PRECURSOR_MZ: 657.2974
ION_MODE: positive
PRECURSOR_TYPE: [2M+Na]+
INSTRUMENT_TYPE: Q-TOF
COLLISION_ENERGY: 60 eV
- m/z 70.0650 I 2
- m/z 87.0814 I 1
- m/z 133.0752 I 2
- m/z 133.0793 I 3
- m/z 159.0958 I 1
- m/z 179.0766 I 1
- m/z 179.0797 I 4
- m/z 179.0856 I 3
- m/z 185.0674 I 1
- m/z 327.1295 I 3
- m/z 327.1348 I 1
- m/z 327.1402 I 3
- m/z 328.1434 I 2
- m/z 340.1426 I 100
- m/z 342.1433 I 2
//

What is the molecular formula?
C17H20FN3O2
Rings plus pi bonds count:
9
Detected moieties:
amide; benzene ring; pyrazole; aryl fluoride
Putative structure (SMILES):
CN(Cc1ccc(F)cc1)C(=O)c1cn(C)nc1C1CCOC1
